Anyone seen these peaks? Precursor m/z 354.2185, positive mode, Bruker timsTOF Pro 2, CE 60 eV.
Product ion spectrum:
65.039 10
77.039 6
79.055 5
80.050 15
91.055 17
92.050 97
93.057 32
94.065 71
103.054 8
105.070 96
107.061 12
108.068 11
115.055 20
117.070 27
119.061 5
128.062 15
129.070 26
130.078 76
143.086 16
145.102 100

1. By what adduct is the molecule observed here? [M+H]+
2. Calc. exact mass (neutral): 353.2103
3. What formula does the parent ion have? C21H28N3O2+
4. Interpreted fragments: 145.102 C11H13+; 105.070 C8H9+; 92.050 C6H6N+
5. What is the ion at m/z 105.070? C8H9+
6. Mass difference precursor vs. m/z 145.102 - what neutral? C10H15N3O2
7. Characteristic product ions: 91.055 = benzyl/tropylium
8. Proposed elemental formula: C21H27N3O2
9. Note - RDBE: 10
10. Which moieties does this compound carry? methoxy; urea; benzene ring; pyridine
11. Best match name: 3-(2-methoxyethyl)-1-(7-methyl-1,2,3,4-tetrahydronaphthalen-1-yl)-3-[(pyridin-3-yl)methyl]urea
12. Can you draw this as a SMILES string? COCCN(Cc1cccnc1)C(=O)NC1CCCc2ccc(C)cc21
